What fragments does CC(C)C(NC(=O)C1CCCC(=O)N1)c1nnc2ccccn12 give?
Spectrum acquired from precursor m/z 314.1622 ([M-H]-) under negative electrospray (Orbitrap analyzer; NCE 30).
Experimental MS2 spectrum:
41.9985 4
84.0457 2
91.0304 2
96.0458 10
118.0415 100
195.1143 89
199.0995 5
215.0943 11
216.1022 3
217.1099 33
253.1462 4
271.1080 20
296.1522 17
314.1627 75
